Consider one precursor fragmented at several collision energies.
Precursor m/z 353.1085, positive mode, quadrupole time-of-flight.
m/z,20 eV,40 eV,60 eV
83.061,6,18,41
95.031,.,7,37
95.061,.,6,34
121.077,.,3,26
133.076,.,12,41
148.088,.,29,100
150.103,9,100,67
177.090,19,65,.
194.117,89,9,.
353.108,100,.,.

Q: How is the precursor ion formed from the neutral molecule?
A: [M+H]+
Q: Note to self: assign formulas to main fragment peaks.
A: 150.103 C8H12N3+, 133.076 C8H9N2+, 83.061 C4H7N2+
Q: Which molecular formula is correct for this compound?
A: C15H17FN4O3S
Q: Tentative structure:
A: Cn1nccc1C1NC(=O)CCC1NS(=O)(=O)c1ccccc1F
Q: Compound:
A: 2-fluoro-N-[(2R,3R)-2-(1-methyl-1H-pyrazol-5-yl)-6-oxopiperidin-3-yl]benzene-1-sulfonamide
